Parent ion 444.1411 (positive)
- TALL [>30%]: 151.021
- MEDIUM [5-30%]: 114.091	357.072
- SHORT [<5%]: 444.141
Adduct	[M+H]+
Neutral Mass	443.1337
Candidate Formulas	C22H25N3O3S2 (+0.2 ppm), C25H16F3N5 (-4.4 ppm), C15H22N7O7P (+4.5 ppm); 118 CHNOPSFCl formulas within 5 ppm
Formula	C22H25N3O3S2
Neutral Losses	C4H9NO (morpholine) to 357.072
Groups	amide, methoxy, tertiary amine, thioether, benzene ring, morpholine, thiazole
Smiles	COc1ccc2sc(N(CCN3CCOCC3)C(=O)c3ccc(SC)cc3)nc2c1
Instrument	Orbitrap ID-X
Collision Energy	NCE 30%
